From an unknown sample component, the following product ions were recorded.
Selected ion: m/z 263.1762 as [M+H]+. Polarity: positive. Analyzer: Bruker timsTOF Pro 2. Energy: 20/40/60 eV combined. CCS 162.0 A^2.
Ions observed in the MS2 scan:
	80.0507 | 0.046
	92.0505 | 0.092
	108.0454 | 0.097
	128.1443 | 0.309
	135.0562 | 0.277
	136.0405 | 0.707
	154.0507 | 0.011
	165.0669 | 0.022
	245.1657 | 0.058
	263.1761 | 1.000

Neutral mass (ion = [M+H]+): 263.1762 - 1.0073 = 262.1689 Da.
Considering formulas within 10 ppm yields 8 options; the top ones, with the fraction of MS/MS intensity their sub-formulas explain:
C8H22N8S +0.4 ppm, 67%
C15H22N2O2 +3.0 ppm, 99%
C10H23ClN6 +6.3 ppm, 87%
m/z 245.1657 is explained by C15H22N2O2 as C15H21N2O+; no subformula of C10H23ClN6 matches it.
Fragment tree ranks C15H22N2O2 first (+3.0 ppm, RDBE 6).
Product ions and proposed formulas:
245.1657 C15H21N2O+, loss of water (H2O)
136.0405 C7H6NO2+, loss of C8H17N
135.0562 C7H7N2O+, loss of C8H16O
128.1443 C8H18N+, loss of C7H5NO2
108.0454 C6H6NO+, loss of C9H17NO
92.0505 C6H6N+, loss of C9H17NO2
80.0507 C5H6N+, loss of C10H17NO2
Product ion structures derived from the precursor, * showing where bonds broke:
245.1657 *c1c(C)cncc1C(=O)N1CCCCCC1CC
136.0405 *C(=O)c1cncc(C)c1O
128.1443 *N1CCCCCC1CC
108.0454 *c1cncc(C)c1O
Solution: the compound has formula C15H22N2O2 and SMILES c1ncc(C)c(O)c1C(=O)N1CCCCCC1CC.
